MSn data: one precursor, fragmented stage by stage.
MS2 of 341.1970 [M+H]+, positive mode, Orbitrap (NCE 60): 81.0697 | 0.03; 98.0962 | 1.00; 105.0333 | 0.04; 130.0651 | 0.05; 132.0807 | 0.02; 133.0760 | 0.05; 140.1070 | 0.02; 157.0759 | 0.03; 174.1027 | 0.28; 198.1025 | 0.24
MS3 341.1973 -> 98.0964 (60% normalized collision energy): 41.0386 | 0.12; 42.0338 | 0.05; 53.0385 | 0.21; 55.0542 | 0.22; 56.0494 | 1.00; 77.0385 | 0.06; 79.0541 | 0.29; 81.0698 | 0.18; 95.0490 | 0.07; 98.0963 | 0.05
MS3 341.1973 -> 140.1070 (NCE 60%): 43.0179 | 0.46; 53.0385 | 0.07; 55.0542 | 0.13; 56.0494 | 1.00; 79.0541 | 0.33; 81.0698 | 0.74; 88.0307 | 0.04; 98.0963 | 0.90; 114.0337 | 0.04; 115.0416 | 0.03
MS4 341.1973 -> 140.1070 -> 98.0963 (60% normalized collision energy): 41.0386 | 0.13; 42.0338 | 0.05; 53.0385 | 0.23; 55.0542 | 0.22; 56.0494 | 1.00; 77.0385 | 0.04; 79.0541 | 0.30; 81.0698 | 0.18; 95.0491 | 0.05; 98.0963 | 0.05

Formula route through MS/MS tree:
C19H25N4O2+ -(C13H13N3O2)-> C6H12N+
C19H25N4O2+ -(C11H11N3O)-> C8H14NO+ -(C2H2O)-> C6H12N+
Give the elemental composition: C19H24N4O2. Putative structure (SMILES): CC(=O)NC1(C(=O)Nc2cc(C)n(-c3ccccc3)n2)CCCCC1.
